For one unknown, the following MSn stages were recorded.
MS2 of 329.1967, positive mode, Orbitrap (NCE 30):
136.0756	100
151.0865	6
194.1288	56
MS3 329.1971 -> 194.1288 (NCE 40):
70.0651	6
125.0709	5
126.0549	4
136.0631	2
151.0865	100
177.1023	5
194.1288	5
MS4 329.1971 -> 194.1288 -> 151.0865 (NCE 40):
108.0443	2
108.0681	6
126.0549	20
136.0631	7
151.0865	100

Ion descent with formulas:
C18H25N4O2+ -(C8H9NO)-> C10H16N3O+ -(C2H5N)-> C8H11N2O+
Q: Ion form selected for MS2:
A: [M+H]+
Q: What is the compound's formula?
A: C18H24N4O2
Q: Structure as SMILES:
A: c1(N2CCN(C(=O)c3cc[nH]c3C(C)C)CC2)cc(OC)ccn1
